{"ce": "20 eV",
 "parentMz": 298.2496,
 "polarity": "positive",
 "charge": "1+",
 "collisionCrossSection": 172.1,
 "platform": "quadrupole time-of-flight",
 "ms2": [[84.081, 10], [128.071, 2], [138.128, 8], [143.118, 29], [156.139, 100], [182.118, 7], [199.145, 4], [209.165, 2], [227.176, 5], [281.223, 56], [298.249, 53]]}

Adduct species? [M+H]+. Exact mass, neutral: 297.2416. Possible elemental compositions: C16H31N3O2 (+2.3 ppm), C9H28FN9O (+7.5 ppm), C11H29F2N7 (-9.8 ppm). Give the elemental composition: C16H31N3O2. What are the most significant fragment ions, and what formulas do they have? 281.223 C16H29N2O2+; 227.176 C12H23N2O2+; 199.145 C10H19N2O2+; 182.118 C10H16NO2+; 156.139 C9H18NO+; 143.118 C7H15N2O+; 138.128 C9H16N+; 84.081 C5H10N+. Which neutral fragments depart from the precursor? H3N (ammonia) to 281.223. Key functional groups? primary amine, urea, piperidine. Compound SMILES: CCC(N)(CC)CNC(=O)N1CCCC(OC2CCC2)C1.
